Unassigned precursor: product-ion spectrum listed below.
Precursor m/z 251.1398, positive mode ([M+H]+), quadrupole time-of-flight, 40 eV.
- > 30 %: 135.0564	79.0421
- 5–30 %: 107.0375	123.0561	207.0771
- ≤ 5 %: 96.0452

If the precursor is [M+H]+, then M = 251.1398 - 1.0073 = 250.1325 Da.
How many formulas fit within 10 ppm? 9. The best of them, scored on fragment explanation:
C13H18N2O3 +3.1 ppm, 100%
C11H20F2N2S +4.0 ppm, 41%
C11H15FN6 -6.8 ppm, 38%
C7H19N6O2P +7.2 ppm, 53%
Best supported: C13H18N2O3, mass error +3.1 ppm, RDBE 6.
Given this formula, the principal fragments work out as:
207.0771 C10H11N2O3+, loss of C3H8
135.0564 C7H7N2O+, loss of C6H12O2
123.0561 C6H7N2O+, loss of C7H12O2
107.0375 C6H5NO+, loss of C7H14NO2
79.0421 C5H5N+, loss of C8H14NO3
The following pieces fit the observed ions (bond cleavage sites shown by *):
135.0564 *CNC(=O)c1ccncc1
123.0561 *NC(=O)c1ccncc1
107.0375 *C(=O)c1ccncc1
79.0421 *c1ccncc1
Solution: 2-ethyl-2-{[(pyridin-4-yl)formamido]methyl}butanoic acid (C13H18N2O3), SMILES CCC(CC)(CNC(=O)c1ccncc1)C(=O)O.
Positional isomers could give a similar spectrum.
